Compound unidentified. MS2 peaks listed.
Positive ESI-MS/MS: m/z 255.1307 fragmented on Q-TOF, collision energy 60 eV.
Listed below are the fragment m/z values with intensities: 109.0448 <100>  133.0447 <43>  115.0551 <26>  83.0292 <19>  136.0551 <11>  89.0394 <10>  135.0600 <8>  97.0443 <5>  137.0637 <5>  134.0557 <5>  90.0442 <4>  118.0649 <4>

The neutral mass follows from [M+H]+ as 255.1307 - 1.0073 = 254.1234 Da.
At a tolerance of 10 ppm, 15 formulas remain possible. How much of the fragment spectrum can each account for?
C13H16F2N2O +1.4 ppm, 98%
C16H15FN2 +5.9 ppm, 96%
C9H23N2O2PS +6.4 ppm, 81%
C13H19FN2S -7.4 ppm, 98%
C6H13F3N8 +7.5 ppm, 98%
Coverage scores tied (C13H16F2N2O, C6H13F3N8); formula set to C13H16F2N2O (+1.4 ppm, RDBE 6).
Given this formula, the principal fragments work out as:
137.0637 C8H8FN+, loss of C5H9FNO
136.0551 C8H7FN+, loss of C5H10FNO
135.0600 C9H8F+, loss of C4H9FN2O
133.0447 C9H6F+, loss of C4H11FN2O
118.0649 C8H8N+, loss of C5H9F2NO
109.0448 C7H6F+, loss of C6H11FN2O; fluorobenzyl
97.0443 C6H6F+, loss of C7H11FN2O
89.0394 C4H6FO+, loss of C9H11FN2
Confirmed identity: 1-[(1R,2S)-2-(3-fluorophenyl)cyclopropyl]-3-(3-fluoropropyl)urea, C13H16F2N2O, O=C(NCCCF)NC1CC1c1cccc(F)c1
